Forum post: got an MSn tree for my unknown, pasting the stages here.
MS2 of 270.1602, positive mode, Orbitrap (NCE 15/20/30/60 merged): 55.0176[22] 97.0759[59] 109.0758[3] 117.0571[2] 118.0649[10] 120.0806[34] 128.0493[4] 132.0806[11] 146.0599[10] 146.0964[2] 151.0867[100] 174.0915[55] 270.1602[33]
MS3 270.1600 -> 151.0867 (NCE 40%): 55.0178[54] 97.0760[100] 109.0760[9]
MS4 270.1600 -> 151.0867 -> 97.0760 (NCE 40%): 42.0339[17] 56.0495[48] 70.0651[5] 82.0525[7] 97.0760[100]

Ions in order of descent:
C16H20N3O+ -(C8H9N)-> C8H11N2O+ -(C3H2O)-> C5H9N2+
- PRECURSOR_TYPE: [M+H]+
- Best-fit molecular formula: C16H19N3O
- Top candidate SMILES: Cc1cc(C)n(CCC(=O)N2CCc3ccccc32)n1
